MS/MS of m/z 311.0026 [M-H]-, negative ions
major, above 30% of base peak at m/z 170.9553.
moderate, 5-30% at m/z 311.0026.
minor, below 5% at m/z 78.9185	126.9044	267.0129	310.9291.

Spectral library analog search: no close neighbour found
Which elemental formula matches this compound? C12H13BrN2O3
Structure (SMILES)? O=C(O)C1CCC(C(=O)Nc2ccc(Br)cn2)C1
Instrument: Orbitrap ID-X
Collision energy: NCE 30
